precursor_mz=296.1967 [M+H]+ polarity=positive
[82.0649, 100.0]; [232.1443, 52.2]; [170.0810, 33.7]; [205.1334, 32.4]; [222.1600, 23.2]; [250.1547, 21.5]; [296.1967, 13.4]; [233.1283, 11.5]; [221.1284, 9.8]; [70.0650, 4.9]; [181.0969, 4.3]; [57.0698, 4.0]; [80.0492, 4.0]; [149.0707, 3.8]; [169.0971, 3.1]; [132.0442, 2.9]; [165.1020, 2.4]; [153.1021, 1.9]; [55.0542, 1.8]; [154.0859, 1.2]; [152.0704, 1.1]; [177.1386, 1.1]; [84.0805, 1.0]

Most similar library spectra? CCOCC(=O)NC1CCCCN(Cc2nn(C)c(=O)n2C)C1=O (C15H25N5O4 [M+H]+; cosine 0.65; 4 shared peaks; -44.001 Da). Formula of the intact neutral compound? C15H25N3O3. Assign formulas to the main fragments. 250.1547 C13H20N3O2+; 232.1443 C13H18N3O+; 222.1600 C12H20N3O+; 205.1334 C12H17N2O+; 82.0649 C5H8N+. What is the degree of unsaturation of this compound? 5. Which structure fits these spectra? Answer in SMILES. CCOC1CN(C(=O)c2coc(C(C)(C)C)n2)CC1CN. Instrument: Orbitrap ID-X. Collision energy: NCE 30.
